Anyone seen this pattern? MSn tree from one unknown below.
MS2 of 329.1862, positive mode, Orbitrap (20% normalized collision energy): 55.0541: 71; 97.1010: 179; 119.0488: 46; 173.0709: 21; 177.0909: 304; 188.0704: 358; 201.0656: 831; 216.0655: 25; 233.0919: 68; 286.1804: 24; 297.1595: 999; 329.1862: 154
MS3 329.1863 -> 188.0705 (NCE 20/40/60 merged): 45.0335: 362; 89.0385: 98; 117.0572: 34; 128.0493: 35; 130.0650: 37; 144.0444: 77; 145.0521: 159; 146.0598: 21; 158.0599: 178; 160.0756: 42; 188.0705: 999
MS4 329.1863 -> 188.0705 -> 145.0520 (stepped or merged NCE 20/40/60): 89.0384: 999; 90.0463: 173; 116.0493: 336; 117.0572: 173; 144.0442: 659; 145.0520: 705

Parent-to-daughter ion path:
C19H25N2O3+ -(C8H15NO)-> C11H10NO2+ -(C2H3O)-> C9H7NO+
Precursor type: [M+H]+. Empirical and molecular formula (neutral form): C19H24N2O3. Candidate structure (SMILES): COC(=O)c1cn(CC(=O)NC2CCCCCC2)c2ccccc12.
